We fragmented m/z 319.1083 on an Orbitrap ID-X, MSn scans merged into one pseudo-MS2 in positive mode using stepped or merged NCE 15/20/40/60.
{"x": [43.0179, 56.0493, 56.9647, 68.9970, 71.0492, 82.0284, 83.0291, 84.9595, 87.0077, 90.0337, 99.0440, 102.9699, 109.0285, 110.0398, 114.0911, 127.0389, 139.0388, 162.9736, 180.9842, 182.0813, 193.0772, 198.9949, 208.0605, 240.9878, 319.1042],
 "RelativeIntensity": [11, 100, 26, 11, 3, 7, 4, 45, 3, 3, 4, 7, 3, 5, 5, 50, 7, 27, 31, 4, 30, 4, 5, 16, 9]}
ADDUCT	[M+H]+
FORMULA	C16H15FN2O4
SMILES	Cc1cc(OC2CN(C(=O)Nc3ccccc3F)C2)cc(=O)o1
